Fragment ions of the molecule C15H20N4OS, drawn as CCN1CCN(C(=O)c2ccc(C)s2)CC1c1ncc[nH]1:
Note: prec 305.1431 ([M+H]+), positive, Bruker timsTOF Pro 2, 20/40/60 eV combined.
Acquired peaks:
30-100%: 125.0064, 237.1071
5-30%: 111.0923, 112.0998, 305.1439
0-5%: 97.0112, 97.0764
CCS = 168.2
